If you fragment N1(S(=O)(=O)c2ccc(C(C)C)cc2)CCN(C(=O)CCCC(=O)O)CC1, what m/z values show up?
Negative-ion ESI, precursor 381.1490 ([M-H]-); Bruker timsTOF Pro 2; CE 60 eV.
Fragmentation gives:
183.0486   100 "C9H11O2S-" / 198.0595   56 "C9H12NO2S-" / 119.0869   20 "C9H11-" / 112.0773   12 "C6H10NO-" / 134.0963   11 / 85.0657   10 / 69.0351   9 "C4H5O-" / 84.0454   6 "C4H6NO-" / 267.1180   5 "C13H19N2O2S-" / 96.0451   5 "C5H6NO-" / 63.9627   4 "O2S-" / 184.0562   2 "C9H12O2S-"
